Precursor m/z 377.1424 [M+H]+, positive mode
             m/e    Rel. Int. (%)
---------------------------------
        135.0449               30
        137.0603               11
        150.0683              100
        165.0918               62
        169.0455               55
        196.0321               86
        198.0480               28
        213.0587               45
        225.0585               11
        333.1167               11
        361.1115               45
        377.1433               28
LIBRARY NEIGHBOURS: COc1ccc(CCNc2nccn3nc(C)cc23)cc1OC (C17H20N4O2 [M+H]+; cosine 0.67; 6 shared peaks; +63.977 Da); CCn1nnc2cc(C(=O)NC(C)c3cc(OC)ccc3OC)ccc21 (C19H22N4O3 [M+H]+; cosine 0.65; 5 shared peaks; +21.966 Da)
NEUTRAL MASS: 376.1347
FORMULA: C18H18F2N4O3
FRAGMENTS: 361.1115 C17H15F2N4O3+; 333.1167 C16H15F2N4O2+; 225.0585 C9H7F2N4O+; 213.0587 C8H7F2N4O+; 198.0480 C8H6F2N3O+; 196.0321 C8H4F2N3O+
RDBE: 11
SMILES: n12cc(C(=O)NCCc3ccc(OC)c(OC)c3)ccc1nnc2C(F)F
INSTRUMENT: Bruker timsTOF Pro 2
COLLISION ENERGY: 40 eV
CCS: 178.6
